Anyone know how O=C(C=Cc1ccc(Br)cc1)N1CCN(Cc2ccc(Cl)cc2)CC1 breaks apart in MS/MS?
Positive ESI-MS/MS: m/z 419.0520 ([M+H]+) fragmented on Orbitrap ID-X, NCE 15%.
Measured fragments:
large, above 30% of base peak: 125.015	208.960	211.100	419.052 | medium, 5-30%: 113.071 | small, below 5%: 85.076	293.028
